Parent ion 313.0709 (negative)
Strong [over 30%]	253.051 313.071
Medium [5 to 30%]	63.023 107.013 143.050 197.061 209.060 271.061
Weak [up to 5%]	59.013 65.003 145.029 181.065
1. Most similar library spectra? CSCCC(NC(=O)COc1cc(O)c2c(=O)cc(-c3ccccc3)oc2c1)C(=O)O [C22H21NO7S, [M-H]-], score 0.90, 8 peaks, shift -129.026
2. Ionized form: [M-H]-
3. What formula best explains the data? C17H14O6
4. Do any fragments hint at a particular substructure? 59.013 = acetate or sugar cross-ring ion
5. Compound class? Phenylpropanoids and polyketides / Flavonoids
6. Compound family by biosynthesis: Shikimates and Phenylpropanoids > Flavonoids
7. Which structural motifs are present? ester; ketone; phenol; benzene ring
8. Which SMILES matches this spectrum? O1c2cc(O)cc(O)c2C(=O)C(OC(C)=O)C1c1ccccc1
9. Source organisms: Populus yunnanensis, Populus tristis, Populus trichocarpa, Populus szechuanica and 8 more
10. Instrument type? Orbitrap ID-X
11. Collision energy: merged NCE 20/30/45/60
